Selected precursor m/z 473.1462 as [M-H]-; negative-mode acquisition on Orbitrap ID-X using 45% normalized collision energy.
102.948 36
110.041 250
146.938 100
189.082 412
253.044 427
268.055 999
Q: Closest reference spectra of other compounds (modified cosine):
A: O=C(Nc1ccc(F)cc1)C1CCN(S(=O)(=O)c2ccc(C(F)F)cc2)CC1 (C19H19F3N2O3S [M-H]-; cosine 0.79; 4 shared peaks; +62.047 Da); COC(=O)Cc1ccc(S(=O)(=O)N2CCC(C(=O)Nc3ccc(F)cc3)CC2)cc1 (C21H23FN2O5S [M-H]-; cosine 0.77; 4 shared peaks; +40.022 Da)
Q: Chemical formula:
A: C23H24F2N4O3S
Q: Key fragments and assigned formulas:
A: 110.041 C6H5FN-
Q: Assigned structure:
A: Cc1nn(-c2ccc(F)cc2)c(C)c1S(=O)(=O)N1CCC(C(=O)Nc2ccccc2F)CC1
